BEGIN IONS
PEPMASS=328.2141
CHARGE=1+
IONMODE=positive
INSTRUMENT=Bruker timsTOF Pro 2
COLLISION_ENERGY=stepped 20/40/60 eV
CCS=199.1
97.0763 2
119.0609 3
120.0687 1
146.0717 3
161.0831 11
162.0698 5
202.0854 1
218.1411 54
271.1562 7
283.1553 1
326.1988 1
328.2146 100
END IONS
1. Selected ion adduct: [M+H]+
2. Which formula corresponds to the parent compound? C18H25N5O
3. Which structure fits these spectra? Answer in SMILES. CN1CCN(c2ccc(-c3noc(CCC4(C)CC4)n3)nc2)CC1
